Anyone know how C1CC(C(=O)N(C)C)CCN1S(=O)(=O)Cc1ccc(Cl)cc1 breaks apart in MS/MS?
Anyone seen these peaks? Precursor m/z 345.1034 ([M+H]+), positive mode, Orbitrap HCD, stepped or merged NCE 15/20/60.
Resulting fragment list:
125.015:999[C7H6Cl+] 185.074:425[C8H13N2OS+] 112.021:349[C5H6NS+] 203.085:216[C8H15N2O2S+] 281.142:140 82.065:81[C5H8N+] 345.103:66[C15H22ClN2O3S+] 236.084:63
